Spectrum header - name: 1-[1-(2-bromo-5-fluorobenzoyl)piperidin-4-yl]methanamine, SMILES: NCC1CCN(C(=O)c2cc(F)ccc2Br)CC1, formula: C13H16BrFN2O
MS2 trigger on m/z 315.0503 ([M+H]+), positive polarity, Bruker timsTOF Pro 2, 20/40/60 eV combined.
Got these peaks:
94.022:91 (C6H3F+) | 172.940:401 (C6H3BrF+) | 200.935:999 (C7H3BrFO+) | 298.025:200 (C13H14BrFNO+) | 315.051:209 (C13H17BrFN2O+)
